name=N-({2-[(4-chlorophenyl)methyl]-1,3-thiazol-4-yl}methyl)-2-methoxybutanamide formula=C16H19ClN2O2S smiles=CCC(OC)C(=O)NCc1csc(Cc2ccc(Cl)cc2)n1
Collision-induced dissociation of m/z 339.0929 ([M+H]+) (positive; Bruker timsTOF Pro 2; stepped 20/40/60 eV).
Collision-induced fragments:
(70.9954,0.10)
(73.0652,0.15) = C4H9O+
(89.0392,0.03) = C7H5+
(125.0162,0.90) = C5H5N2S+
(222.0147,1.00) = C11H9ClNS+
(239.0407,0.03) = C11H12ClN2S+
(279.0726,0.19) = C14H16ClN2S+
(339.0937,0.62) = C16H20ClN2O2S+
CCS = 175.6
